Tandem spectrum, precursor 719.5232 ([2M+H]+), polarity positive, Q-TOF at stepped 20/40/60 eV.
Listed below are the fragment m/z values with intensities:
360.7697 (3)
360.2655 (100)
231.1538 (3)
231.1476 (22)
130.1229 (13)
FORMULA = C21H33N3O2
GROUPS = alcohol; tertiary amine; urea; benzene ring; piperidine; pyrrolidine
SMILES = CCC1(CO)CCCN1C(=O)NCC1CCN(Cc2ccccc2)CC1
